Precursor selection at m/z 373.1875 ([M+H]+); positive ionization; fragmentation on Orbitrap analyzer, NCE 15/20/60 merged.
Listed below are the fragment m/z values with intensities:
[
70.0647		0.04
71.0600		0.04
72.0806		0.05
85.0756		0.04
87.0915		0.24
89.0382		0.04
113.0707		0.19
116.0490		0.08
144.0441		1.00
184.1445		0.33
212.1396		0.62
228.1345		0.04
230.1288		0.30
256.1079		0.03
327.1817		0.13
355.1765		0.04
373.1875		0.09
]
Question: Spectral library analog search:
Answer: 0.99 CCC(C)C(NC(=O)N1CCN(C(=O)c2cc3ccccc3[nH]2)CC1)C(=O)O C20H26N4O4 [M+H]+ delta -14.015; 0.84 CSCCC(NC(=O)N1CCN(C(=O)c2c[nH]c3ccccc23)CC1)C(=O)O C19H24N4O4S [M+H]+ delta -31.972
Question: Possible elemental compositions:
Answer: C19H24N4O4 (+1.3 ppm), C15H29FO9 (+1.8 ppm), C16H25FN4O5 (-1.8 ppm), C22H23F3N2 (-3.0 ppm), C15H32O8S (-4.2 ppm); 37 CHNOPSFCl formulas within 5 ppm
Question: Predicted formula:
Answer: C19H24N4O4
Question: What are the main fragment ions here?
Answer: 212.1396 C10H18N3O2+, 184.1445 C9H18N3O+, 144.0441 C9H6NO+
Question: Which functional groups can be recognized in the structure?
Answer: carboxylic acid; amide; urea; benzene ring; indole; piperazine
Question: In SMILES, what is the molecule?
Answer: CC(C)C(NC(=O)N1CCN(C(=O)c2cc3ccccc3[nH]2)CC1)C(=O)O
